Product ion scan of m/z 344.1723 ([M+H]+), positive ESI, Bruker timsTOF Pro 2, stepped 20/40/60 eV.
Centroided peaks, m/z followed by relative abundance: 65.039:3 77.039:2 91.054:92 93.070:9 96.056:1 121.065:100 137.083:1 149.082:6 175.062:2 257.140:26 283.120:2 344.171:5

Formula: C17H21N5O3
Name: 3-[1-(2-cyanoethyl)-1H-pyrazol-3-yl]-1-(2-hydroxyethyl)-1-[(2-methoxyphenyl)methyl]urea
Smiles: O(C)c1ccccc1CN(CCO)C(=O)Nc1ccn(CCC#N)n1
